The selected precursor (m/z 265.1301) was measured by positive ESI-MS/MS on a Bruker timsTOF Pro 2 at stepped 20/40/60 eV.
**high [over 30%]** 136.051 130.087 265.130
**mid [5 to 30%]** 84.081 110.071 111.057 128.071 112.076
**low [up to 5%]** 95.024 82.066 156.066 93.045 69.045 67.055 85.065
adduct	[M+H]+
neutral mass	264.1222
precursor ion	C12H17N4O3+
fragments	136.051 C6H6N3O+, 130.087 C6H12NO2+, 84.081 C5H10N+
formula	C12H16N4O3
rdbe	7
groups	carboxylic acid, urea, pyrrolidine, pyrimidine
smiles	Cc1nccc(NC(=O)N2CCC(C)(C(=O)O)C2)n1
